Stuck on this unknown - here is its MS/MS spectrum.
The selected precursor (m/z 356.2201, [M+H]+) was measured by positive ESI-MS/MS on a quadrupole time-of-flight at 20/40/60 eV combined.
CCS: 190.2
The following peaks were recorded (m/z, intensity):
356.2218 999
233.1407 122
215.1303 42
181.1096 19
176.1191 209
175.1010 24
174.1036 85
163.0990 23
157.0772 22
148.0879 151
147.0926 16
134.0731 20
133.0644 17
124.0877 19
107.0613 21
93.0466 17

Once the [M+H]+ adduct is accounted for, M = 356.2201 - 1.0073 = 355.2128 Da.
33 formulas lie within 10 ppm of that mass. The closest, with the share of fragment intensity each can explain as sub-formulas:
C15H26FN7O2 -1.1 ppm, 92%
C18H25N7O +2.2 ppm, 100%
C16H30N5O2P -2.5 ppm, 92%
C18H30FN3OS +9.7 ppm, 95%
Peak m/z 181.1096 is consistent with C8H13N4O+, a subformula of C18H25N7O but not of C18H30FN3OS.
Note: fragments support C18H25N7O best. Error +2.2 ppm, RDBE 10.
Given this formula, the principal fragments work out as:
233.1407 C12H17N4O+, loss of C6H9N3
215.1303 C12H15N4+, loss of C6H11N3O
176.1191 C10H14N3+, loss of C8H12N4O
174.1036 C10H12N3+, loss of C8H14N4O
148.0879 C8H10N3+, loss of C10H16N4O
ID: C1CC(Nc2ccnc(CC)n2)CN1c1nc(C(=O)NC)nc(C)c1C  FORMULA: C18H25N7O
